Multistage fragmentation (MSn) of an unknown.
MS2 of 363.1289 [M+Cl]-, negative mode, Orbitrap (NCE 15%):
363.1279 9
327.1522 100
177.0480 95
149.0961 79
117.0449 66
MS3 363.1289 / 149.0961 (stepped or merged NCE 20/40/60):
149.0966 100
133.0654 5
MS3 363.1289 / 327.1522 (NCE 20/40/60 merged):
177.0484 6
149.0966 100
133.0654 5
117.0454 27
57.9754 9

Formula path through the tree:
C19H24ClN2OS-, minus C9H11ClN2S gives C10H13O-
C19H24ClN2OS-, minus ClH gives C19H23N2OS-
1. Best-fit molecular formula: C19H24N2OS
2. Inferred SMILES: c1(OCCNC(=S)Nc2ccccc2)ccc(C(C)(C)C)cc1
